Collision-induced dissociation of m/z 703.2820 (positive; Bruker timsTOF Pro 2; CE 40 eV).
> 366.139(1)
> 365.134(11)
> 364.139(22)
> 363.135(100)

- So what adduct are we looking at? [2M+Na]+
- Give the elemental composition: C16H24N2O4S
